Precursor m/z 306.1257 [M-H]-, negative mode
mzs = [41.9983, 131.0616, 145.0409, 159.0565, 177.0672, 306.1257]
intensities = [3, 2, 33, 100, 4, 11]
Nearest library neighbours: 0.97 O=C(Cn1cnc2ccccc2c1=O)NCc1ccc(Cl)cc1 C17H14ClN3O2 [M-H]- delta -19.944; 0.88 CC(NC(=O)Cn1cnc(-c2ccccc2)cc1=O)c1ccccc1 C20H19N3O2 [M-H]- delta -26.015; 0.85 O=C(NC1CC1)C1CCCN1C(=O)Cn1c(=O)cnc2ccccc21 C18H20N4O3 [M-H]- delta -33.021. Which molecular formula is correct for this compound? C18H17N3O2. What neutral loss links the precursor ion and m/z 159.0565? C9H9NO. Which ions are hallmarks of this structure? 41.9983 = cyanate. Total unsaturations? 12. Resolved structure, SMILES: Cc1cc(C)cc(NC(=O)Cn2cnc3ccccc3c2=O)c1. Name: N-(3,5-dimethylphenyl)-2-(4-oxo-3(4H)-quinazolinyl)acetamide. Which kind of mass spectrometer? Orbitrap ID-X. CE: 30% (normalized).
